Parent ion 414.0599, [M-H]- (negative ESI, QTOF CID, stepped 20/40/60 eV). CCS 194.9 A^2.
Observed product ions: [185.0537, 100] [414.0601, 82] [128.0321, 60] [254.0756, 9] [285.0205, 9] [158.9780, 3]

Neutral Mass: 415.0666
Precursor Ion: C18H16Cl2F2N3O2-
Fragments: 285.0205 C12H11Cl2N2O2-, 128.0321 C6H4F2N-
Formula: C18H17Cl2F2N3O2
Rdbe: 10
Groups: amide, tertiary amine, benzene ring, aryl fluoride, aryl chloride
Smiles: CN(CC(=O)NCC(=O)Nc1ccc(F)c(F)c1)Cc1ccc(Cl)c(Cl)c1
